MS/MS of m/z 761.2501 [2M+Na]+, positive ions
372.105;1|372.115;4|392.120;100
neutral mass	369.1300
formula	C17H18F3N3O3
precursor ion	C34H36F6N6NaO6+
instrument	Bruker timsTOF Pro 2
collision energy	stepped 20/40/60 eV
ccs	257.0
